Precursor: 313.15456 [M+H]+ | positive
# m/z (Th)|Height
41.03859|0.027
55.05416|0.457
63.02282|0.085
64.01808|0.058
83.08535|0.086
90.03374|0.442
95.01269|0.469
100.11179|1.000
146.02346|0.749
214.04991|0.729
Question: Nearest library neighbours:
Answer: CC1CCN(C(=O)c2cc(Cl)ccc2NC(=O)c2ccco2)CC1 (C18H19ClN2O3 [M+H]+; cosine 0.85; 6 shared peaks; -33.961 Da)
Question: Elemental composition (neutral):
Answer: C18H20N2O3
Question: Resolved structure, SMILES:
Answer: C1CCN(C(=O)c2ccccc2NC(=O)c2ccco2)CC1C
Question: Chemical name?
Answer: N-{2-[(3-methylpiperidin-1-yl)carbonyl]phenyl}furan-2-carboxamide
Question: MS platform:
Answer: Orbitrap ID-X, MSn scans merged into one pseudo-MS2
Question: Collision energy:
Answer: stepped or merged NCE 15/20/40/60
